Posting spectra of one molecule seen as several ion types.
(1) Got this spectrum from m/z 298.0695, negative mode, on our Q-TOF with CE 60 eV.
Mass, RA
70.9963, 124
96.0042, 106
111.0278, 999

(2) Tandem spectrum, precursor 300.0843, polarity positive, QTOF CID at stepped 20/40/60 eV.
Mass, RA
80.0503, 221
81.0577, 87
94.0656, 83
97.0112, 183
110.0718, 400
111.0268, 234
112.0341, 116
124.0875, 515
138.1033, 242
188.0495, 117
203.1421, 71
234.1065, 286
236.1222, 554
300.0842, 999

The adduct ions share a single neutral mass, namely 299.0768 from 298.0695 as [M-H]-, 299.0770 from 300.0843 as [M+H]+.
Question: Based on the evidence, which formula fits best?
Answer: C12H17N3O2S2
Question: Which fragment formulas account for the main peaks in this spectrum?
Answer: from the [M+H]+ precursor, 124.0875 C6H10N3+, 111.0268 C6H7S+, 110.0718 C5H8N3+, 97.0112 C5H5S+, 80.0503 C5H6N+
Question: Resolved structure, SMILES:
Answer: S(=O)(=O)(Nc1cc(C(C)C)n[nH]1)c1cc(C)c(C)s1
